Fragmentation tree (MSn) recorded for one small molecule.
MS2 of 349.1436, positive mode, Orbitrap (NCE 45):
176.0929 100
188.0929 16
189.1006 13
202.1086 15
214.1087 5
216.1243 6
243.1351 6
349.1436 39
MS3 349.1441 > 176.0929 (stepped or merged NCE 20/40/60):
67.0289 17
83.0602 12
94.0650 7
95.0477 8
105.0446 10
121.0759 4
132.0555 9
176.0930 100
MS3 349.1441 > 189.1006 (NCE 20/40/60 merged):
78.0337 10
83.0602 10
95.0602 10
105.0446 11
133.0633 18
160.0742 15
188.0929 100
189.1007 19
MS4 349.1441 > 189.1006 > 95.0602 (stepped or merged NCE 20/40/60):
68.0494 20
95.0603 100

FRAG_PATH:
C15H21N6O2S+ -(C7H11NO2S)-> C8H10N5+
C15H21N6O2S+ -(C6H10NO2S)-> C9H11N5+
Ion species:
[M+H]+
Write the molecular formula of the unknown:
C15H20N6O2S
Putative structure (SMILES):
Cc1cnn(-c2cc(N3CCN(S(=O)(=O)C4CC4)CC3)ncn2)c1
What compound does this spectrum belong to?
4-[4-(cyclopropanesulfonyl)piperazin-1-yl]-6-(4-methyl-1H-pyrazol-1-yl)pyrimidine
